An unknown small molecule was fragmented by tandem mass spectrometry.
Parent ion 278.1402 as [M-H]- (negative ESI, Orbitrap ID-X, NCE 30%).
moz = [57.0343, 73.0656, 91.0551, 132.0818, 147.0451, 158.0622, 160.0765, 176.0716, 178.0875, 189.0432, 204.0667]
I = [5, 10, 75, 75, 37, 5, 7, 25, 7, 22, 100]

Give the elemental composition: C15H21NO4. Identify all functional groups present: carboxylic acid, carbamate, benzene ring. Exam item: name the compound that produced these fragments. Boc-N-Me-Phe-OH. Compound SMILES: CN(C(=O)OC(C)(C)C)C(Cc1ccccc1)C(=O)O.
